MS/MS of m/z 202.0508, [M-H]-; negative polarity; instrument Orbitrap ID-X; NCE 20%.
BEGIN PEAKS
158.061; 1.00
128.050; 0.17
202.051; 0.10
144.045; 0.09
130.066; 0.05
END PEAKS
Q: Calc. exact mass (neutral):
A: 203.0582
Q: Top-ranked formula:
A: C11H9NO3
Q: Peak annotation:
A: 158.061 C10H8NO-, 144.045 C9H6NO-, 130.066 C9H8N-, 128.050 C9H6N-
Q: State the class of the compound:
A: Organoheterocyclic compounds > Quinolines and derivatives > Quinoline carboxylic acids
Q: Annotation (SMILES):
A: c1(OC)ccc2nccc(C(=O)O)c2c1
Q: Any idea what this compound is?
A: Quininic acid
